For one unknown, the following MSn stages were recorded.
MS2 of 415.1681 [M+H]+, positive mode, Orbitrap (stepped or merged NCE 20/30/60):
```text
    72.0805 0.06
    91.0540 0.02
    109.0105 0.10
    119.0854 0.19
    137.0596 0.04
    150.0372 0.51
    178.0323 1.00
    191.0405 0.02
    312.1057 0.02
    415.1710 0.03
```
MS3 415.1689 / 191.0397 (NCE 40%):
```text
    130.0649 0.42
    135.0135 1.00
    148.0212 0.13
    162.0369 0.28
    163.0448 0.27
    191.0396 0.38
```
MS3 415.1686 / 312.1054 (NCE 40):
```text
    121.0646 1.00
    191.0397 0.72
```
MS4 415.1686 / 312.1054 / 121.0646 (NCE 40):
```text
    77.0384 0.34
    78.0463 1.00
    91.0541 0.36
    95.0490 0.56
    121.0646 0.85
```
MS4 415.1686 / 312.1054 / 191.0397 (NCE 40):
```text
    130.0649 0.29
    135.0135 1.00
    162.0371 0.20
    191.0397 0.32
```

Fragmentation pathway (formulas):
C22H27N2O4S+, minus C12H18NO3 gives C10H9NOS+
C22H27N2O4S+, minus C4H9NO2 gives C18H18NO2S+, minus C10H9NOS gives C8H9O+
C22H27N2O4S+, minus C4H9NO2 gives C18H18NO2S+, minus C8H9O gives C10H9NOS+
Q: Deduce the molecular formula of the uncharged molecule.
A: C22H26N2O4S
Q: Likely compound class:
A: Benzothiazepines
Q: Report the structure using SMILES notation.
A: COc1ccc(C2Sc3ccccc3N(CCN(C)C)C(=O)C2OC(C)=O)cc1
Q: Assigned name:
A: diltiazem
